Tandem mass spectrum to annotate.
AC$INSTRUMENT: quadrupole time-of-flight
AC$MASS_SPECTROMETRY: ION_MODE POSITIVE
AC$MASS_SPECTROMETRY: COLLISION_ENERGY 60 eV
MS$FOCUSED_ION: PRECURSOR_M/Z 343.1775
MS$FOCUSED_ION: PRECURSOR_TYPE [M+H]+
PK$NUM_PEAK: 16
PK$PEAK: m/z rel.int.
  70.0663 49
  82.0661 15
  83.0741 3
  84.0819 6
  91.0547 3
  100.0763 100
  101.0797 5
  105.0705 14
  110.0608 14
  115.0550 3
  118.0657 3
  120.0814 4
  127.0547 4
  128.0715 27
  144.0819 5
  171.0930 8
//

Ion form [M+H]+; neutral M computed as 343.1775 - 1.0073 = 342.1702.
10 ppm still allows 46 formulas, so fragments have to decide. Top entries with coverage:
C18H22N4O3 +3.0 ppm, 80%
C12H23N8O2P +6.0 ppm, 80%
C11H19FN10O2 +7.5 ppm, 80%
Result: C18H22N4O3 (+3.0 ppm, RDBE 10). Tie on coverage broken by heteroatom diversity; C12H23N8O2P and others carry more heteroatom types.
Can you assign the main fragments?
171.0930 C11H11N2+, loss of C7H12N2O3
144.0819 C10H10N+, loss of C8H13N3O3
128.0715 C6H10NO2+, loss of C12H13N3O
110.0608 C6H8NO+, loss of C12H15N3O2
105.0705 C8H9+, loss of C10H14N4O3
100.0763 C5H10NO+, loss of C13H13N3O2
84.0819 C5H10N+, loss of C13H13N3O3
82.0661 C5H8N+, loss of C13H15N3O3
70.0663 C4H8N+, loss of C14H15N3O3; pyrrolinium (proline/pyrrolidine immonium)
Hence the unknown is O=C(CN1CCCC1C(=O)O)NCc1ccccc1Cn1cccn1, corresponding to C18H22N4O3.
